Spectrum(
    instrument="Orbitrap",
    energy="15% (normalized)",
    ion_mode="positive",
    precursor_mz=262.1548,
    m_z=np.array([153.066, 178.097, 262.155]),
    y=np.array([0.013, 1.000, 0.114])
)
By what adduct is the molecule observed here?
[M+H]+
What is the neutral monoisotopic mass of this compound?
261.1477
Possible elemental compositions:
C14H19N3O2 (-0.8 ppm), C9H20ClN7 (+2.5 ppm), C7H19N9S (-3.4 ppm), C9H19F4N3O (+4.2 ppm)
Provide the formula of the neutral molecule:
C14H19N3O2
Assign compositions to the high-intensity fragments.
178.097 C9H12N3O+
Can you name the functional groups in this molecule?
amide; morpholine; pyrazole
What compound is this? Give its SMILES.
C(=O)(c1n[nH]c2c1CCC2)N1CCOCC1C1CC1
